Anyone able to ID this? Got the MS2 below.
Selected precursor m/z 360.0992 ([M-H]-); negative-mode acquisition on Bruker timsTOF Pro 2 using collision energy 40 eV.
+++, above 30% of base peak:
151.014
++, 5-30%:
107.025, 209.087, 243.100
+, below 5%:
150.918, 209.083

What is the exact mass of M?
361.1063
Ion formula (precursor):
C20H14N3O4-
Label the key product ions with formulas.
151.014 C6H3N2O3-, 107.025 C5H3N2O-
Determine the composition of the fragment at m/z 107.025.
C5H3N2O-
Which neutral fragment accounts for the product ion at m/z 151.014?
C14H11NO
Elemental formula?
C20H15N3O4
Calculate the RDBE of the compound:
15
Identify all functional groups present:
amide; benzene ring; furan
Annotated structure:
O=C(Nc1ccccc1)c1ccc(Cn2nc(-c3ccco3)oc2=O)cc1
